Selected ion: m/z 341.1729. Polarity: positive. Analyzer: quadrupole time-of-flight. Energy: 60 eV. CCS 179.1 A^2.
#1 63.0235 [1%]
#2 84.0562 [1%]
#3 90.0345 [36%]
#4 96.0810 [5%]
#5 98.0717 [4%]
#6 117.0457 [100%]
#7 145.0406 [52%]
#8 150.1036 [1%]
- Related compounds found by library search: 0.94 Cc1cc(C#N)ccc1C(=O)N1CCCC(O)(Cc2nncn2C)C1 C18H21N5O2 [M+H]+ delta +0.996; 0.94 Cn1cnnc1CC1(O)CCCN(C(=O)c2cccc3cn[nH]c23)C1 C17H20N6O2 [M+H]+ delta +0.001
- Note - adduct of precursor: [M+H]+
- Identify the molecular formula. C17H20N6O2
- Which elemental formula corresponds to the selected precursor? C17H21N6O2+
- Double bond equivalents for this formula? 11
- Present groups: amide; alcohol; benzene ring; piperidine; pyrazole
- Assigned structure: Cn1cnnc1CC1(O)CCCN(C(=O)c2cccc3[nH]ncc23)C1
